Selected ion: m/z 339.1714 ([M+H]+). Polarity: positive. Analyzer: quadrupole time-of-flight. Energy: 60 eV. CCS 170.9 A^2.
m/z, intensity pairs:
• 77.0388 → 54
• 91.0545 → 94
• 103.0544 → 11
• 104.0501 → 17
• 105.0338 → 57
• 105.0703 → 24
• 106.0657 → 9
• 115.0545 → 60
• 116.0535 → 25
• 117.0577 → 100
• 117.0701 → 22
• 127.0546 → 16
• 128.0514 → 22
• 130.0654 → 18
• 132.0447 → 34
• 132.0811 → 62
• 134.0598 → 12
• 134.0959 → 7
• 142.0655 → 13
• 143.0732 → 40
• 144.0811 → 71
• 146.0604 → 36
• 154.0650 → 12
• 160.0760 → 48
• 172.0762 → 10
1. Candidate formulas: C20H22N2O3 (+3.2 ppm), C15H22F4N2O2 (+7.0 ppm), C15H20F2N6O (-7.5 ppm), C10H23ClF4N6 (+9.6 ppm); 44 CHNOPSFCl formulas within 10 ppm
2. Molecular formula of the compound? C20H22N2O3
3. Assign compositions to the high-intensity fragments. 144.0811 C10H10N+; 132.0811 C9H10N+; 117.0577 C8H7N+; 115.0545 C9H7+; 91.0545 C7H7+
4. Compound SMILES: c1ccc(N2CCOCC2)c(C(=O)N2CCOc3ccccc3C2)c1
5. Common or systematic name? 4-[2-(morpholin-4-yl)benzoyl]-2,3,4,5-tetrahydro-1,4-benzoxazepine
